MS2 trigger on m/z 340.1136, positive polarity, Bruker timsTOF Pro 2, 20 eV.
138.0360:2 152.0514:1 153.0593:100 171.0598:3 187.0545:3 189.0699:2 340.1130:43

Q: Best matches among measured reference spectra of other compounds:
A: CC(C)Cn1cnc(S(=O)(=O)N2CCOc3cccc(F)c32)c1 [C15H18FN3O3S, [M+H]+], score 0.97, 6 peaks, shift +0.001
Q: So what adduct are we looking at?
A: [M+H]+
Q: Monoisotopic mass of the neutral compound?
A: 339.1053
Q: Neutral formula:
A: C15H18FN3O3S
Q: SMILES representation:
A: C1COc2ccc(F)cc2N1S(=O)(=O)c1cn(CC(C)C)cn1
